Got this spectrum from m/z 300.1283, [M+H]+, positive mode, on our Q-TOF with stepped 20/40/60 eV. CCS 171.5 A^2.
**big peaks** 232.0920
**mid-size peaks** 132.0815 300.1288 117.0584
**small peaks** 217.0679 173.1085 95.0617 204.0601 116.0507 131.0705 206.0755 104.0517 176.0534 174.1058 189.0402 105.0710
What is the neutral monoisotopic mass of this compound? 299.1205. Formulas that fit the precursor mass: C9H16F3N5O3 (+1.7 ppm), C15H17N5S (+1.9 ppm), C10H21NO9 (-2.0 ppm), C17H18ClN3 (+7.0 ppm); 30 CHNOPSFCl formulas within 10 ppm. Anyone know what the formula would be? C15H17N5S. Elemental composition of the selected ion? C15H18N5S+. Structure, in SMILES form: CCc1ccc(-c2nnc(SCCn3cccn3)[nH]2)cc1. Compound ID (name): 3-(4-ethylphenyl)-5-{[2-(1H-pyrazol-1-yl)ethyl]sulfanyl}-4H-1,2,4-triazole.
